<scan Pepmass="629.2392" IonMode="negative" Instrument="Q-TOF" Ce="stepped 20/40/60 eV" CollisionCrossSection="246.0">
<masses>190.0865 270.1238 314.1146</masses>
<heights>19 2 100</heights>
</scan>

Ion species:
[2M-H]-
State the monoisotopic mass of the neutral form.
315.1219
Neutral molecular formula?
C16H17N3O4
Proposed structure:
Cc1cc2c(cc1C)C(C(=O)Nc1ccn(CC(=O)O)n1)CO2
